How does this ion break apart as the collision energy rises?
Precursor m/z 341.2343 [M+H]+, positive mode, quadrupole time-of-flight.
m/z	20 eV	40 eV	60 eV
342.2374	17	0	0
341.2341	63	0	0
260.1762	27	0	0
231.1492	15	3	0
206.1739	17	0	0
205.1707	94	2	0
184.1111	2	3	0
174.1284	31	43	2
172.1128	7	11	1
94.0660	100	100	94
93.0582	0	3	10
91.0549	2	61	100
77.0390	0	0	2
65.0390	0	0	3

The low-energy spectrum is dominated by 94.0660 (C6H8N+), the high-energy spectrum by 91.0549 (C7H7+).
Identify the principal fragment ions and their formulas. 260.1762 C15H22N3O+; 231.1492 C14H19N2O+; 205.1707 C13H21N2+; 174.1284 C12H16N+; 172.1128 C12H14N+; 94.0660 C6H8N+; 91.0549 C7H7+
Best-fit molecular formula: C20H28N4O
Any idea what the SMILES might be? CN(C(=O)NCc1cccn1C)C1CCN(Cc2ccccc2)CC1
